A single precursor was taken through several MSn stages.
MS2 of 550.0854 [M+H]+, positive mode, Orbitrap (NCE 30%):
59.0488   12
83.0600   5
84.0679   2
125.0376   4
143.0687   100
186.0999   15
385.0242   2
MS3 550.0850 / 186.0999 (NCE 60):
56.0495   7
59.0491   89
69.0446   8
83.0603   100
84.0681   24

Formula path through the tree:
C21H23ClF2N3O8S+, minus C13H9ClF2NO5S gives C8H14N2O3+
- What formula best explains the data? C21H22ClF2N3O8S
- Annotated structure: COCCOC(=O)N1CCN(S(=O)(=O)c2cc(F)c(Oc3ccc(Cl)cc3)c(F)c2)C(C(=O)NO)C1
